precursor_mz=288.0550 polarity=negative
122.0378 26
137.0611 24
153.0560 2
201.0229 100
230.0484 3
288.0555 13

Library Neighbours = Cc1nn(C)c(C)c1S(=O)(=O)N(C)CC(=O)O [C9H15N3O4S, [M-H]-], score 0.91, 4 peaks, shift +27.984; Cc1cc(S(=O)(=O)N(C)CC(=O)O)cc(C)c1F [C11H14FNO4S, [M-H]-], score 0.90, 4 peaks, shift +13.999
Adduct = [M-H]-
Formula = C11H15NO6S
Fragments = 201.0229 C8H9O4S-; 137.0611 C8H9O2-; 122.0378 C7H6O2-
Smiles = COc1cc(OC)cc(S(=O)(=O)N(C)CC(=O)O)c1
Instrument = Bruker timsTOF Pro 2
Collision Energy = 20/40/60 eV combined
Ccs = 163.3
